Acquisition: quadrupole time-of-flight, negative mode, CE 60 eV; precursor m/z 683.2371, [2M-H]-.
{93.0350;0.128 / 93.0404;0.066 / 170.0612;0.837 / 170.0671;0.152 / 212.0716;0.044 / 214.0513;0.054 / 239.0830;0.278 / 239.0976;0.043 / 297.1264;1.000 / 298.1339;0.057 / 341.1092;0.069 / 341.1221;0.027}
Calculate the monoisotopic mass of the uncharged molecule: 342.1216
Which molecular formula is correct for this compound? C18H18N2O5
Fragment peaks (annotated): 297.1264 C17H17N2O3-; 239.0830 C14H11N2O2-; 170.0612 C11H8NO-
Structure, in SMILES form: c1ccc(Oc2ccc(C(=O)N3CCOCC3CC(=O)O)cn2)cc1
